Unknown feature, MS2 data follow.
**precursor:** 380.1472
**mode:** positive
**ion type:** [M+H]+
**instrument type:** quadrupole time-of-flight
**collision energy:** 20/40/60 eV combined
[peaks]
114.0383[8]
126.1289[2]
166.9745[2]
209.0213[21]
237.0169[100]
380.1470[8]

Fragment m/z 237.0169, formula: C10H9N2OS2+. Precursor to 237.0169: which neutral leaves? C8H17NO. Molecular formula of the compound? C18H25N3O2S2. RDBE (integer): 8. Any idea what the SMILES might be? CC(CO)N(CC1CCC1)C(=O)c1cc2sc(N3CCCC3)nc2s1.
